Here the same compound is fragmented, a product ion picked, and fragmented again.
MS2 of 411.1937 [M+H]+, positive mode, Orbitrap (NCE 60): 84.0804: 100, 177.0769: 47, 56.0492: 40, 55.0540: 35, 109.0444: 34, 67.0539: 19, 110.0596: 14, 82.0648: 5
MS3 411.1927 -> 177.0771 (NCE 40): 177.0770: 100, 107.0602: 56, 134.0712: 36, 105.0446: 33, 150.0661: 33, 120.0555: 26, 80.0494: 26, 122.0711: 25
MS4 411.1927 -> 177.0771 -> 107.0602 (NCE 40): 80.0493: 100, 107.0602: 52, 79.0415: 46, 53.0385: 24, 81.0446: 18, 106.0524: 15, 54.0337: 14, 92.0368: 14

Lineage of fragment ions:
C21H24FN6O2+ -(C13H15FN2O)-> C8H9N4O+ -(C2H2N2O)-> C6H7N2+
1. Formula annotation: C21H23FN6O2
2. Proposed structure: O(c1ncc(-c2cnn(C)c2)cn1)C1CCN(C(=O)NCc2ccc(F)cc2)CC1
